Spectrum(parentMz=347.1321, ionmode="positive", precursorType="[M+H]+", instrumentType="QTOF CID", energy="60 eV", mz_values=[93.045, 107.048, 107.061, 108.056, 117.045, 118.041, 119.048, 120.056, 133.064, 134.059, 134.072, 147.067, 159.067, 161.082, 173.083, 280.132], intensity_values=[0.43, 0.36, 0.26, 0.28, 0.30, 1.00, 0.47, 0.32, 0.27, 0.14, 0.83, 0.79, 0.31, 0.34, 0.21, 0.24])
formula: C17H16F2N4O2
smiles: FC(F)Oc1ccc(C2CN(c3ncnc4[nH]ccc34)CCO2)cc1
name: 2-[4-(difluoromethoxy)phenyl]-4-{7H-pyrrolo[2,3-d]pyrimidin-4-yl}morpholine
